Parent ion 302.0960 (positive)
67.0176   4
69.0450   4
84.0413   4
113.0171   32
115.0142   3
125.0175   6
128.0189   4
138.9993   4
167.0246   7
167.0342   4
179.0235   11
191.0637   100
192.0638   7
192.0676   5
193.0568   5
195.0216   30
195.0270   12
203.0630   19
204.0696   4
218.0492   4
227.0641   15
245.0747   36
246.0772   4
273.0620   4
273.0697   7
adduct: [M+H]+
candidate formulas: C15H15N3O2S (+0.7 ppm), C8H15N9S2 (-1.5 ppm), C15H12FN3O3 (+8.2 ppm); 45 CHNOPSFCl formulas within 10 ppm
formula: C15H15N3O2S
fragments: 245.0747 C13H13N2OS+; 203.0630 C11H11N2S+; 195.0216 C8H7N2O2S+; 191.0637 C10H11N2S+; 113.0171 C4H5N2S+
smiles: O=C1CC(C(=O)Nc2nc(Cc3ccccc3)cs2)CN1
name: N-(4-benzyl-1,3-thiazol-2-yl)-5-oxopyrrolidine-3-carboxamide
instrument: Bruker timsTOF Pro 2
collision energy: 40 eV
ccs: 171.5
